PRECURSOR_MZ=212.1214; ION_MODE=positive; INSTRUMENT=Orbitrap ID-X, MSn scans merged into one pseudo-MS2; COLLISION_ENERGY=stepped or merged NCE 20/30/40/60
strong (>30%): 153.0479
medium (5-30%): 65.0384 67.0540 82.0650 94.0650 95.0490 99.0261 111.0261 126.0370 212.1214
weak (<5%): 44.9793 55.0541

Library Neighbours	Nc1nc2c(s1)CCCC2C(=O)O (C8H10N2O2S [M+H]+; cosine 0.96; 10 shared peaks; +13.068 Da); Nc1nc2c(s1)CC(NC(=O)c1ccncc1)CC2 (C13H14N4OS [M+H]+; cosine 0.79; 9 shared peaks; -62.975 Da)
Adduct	[M+H]+
Formula	C10H17N3S
Fragments	153.0479 C7H9N2S+, 126.0370 C6H8NS+, 82.0650 C5H8N+, 67.0540 C5H7+, 65.0384 C5H5+
Rdbe	4
Class	Organonitrogen compounds / Amines
Smiles	CCCNC1CCc2nc(N)sc2C1
